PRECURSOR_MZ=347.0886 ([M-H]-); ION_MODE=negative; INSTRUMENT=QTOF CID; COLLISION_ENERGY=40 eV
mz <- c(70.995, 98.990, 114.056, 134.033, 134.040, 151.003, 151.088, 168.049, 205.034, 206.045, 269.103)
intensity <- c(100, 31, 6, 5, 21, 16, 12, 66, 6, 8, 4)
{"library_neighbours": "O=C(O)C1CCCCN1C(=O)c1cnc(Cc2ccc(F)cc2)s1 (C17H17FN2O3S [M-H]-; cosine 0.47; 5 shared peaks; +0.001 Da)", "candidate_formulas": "C17H17FN2O3S (+4.3 ppm), C15H19F2O5P (+5.9 ppm), C16H17ClN4O3 (-8.7 ppm); 106 CHNOPSFCl formulas within 10 ppm", "formula": "C17H17FN2O3S", "precursor_ion": "C17H16FN2O3S-", "smiles": "OC(=O)C1CCCN1C(=O)c1sc(Cc2ccc(F)cc2)nc1C"}
